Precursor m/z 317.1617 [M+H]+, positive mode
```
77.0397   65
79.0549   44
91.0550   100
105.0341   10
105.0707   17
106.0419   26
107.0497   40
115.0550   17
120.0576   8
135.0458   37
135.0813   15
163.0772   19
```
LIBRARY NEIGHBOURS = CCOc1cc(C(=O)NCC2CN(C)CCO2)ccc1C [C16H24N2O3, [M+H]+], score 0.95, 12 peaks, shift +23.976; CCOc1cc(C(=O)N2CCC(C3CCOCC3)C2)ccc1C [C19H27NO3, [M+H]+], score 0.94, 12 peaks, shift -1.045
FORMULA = C16H20N4O3
FRAGMENTS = 163.0772 C10H11O2+, 135.0458 C8H7O2+, 107.0497 C7H7O+, 106.0419 C5H4N3+, 105.0707 C8H9+, 91.0550 C7H7+, 79.0549 C6H7+, 77.0397 C6H5+
SMILES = CCOc1cc(C(=O)NC2CCOC2c2ncn[nH]2)ccc1C
INSTRUMENT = Bruker timsTOF Pro 2
COLLISION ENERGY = 60 eV
CCS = 179.5
